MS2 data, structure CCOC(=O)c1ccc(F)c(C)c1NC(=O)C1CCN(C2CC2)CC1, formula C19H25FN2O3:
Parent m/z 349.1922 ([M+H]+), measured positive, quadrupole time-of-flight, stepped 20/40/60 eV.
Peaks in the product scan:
peakList = [(82.0657, 5), (96.0812, 5), (124.1125, 18), (134.0967, 7), (152.1073, 100), (349.1926, 48)]
CCS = 183.9
